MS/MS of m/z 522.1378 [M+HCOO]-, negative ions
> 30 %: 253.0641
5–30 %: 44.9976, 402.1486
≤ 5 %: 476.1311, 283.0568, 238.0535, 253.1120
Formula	C22H27N3O5S2
Fragments	476.1311 C22H26N3O5S2-; 253.0641 C11H13N2O3S-
Smiles	CCCCN1C(SCC(=O)NCc2cccc(OC)c2OC)=NS(=O)(=O)c2ccccc21
Instrument	Orbitrap ID-X
Collision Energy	NCE 20
